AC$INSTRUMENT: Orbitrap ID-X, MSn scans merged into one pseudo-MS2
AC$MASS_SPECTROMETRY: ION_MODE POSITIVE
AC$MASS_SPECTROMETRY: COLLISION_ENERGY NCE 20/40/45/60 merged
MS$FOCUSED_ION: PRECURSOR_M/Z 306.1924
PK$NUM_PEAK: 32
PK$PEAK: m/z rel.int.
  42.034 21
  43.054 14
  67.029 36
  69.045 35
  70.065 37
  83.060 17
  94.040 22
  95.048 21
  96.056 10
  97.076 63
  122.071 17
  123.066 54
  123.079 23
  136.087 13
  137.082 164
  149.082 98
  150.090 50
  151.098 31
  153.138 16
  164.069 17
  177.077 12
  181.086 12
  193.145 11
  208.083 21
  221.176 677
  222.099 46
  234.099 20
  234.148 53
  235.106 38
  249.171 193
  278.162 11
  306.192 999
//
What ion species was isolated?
[M+H]+
What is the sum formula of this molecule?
C15H23N5O2
Assign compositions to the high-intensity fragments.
235.106 C10H13N5O2+; 222.099 C9H12N5O2+; 151.098 C7H11N4+; 150.090 C7H10N4+; 149.082 C7H9N4+; 137.082 C6H9N4+; 70.065 C4H8N+
Proposed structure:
CCCCCN1CCCn2c1nc1c2c(=O)n(C)c(=O)n1C
